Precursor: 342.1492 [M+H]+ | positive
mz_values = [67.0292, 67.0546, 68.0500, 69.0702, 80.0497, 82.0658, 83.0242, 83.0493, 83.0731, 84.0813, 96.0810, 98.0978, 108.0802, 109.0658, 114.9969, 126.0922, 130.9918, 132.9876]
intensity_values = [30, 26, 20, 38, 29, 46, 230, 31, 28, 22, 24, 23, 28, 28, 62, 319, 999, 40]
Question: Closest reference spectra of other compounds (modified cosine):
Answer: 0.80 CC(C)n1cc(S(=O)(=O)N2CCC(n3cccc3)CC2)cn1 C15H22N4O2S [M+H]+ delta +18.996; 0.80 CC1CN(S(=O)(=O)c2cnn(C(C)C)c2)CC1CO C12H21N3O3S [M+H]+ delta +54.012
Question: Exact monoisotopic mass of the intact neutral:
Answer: 341.1409
Question: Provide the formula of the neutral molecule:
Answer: C15H23N3O4S
Question: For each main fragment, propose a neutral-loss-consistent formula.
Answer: 130.9918 C3H3N2O2S+; 126.0922 C7H12NO+; 114.9969 C3H3N2OS+; 83.0493 C5H7O+; 82.0658 C5H8N+; 69.0702 C5H9+; 67.0292 C3H3N2+
Question: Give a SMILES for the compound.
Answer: O=C(O)CC1CCCN(S(=O)(=O)c2cnn(C3CCCC3)c2)C1
Question: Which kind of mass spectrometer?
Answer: Bruker timsTOF Pro 2
Question: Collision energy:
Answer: 60 eV
Question: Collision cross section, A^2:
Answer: 179.0
